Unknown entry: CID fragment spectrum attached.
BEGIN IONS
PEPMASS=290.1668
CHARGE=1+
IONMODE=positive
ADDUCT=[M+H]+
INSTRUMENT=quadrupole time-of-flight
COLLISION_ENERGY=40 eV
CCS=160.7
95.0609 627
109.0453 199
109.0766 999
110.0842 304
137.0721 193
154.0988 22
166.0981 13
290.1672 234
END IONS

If [M+H]+ is correct, the neutral compound is 290.1668 - 1.0073 = 289.1595 Da.
Accurate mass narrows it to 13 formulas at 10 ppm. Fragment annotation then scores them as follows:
C16H20FN3O +1.7 ppm, 100%
C13H21F2N3O2 -2.3 ppm, 100%
C13H24FN3OS -10.0 ppm, 100%
The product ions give C16H20FN3O and C13H21F2N3O2 the same support; formula: C16H20FN3O (+1.7 ppm, RDBE 8).
Fragment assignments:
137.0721 C7H9N2O+, loss of C9H12FN
110.0842 C6H10N2+, loss of C10H11FNO
109.0766 C6H9N2+, loss of C10H12FNO
109.0453 C7H6F+, loss of C9H15N3O; fluorobenzyl
95.0609 C5H7N2+, loss of C11H14FNO
Observed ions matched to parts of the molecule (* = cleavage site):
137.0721 *C(=O)CCc1cncn1C
110.0842 *CCc1cncn1C
109.0766 *CCc1cncn1C
109.0453 *C(*)c1ccc(F)cc1
Spectrum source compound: CC(CNC(=O)CCc1cncn1C)c1ccc(F)cc1, C16H20FN3O.
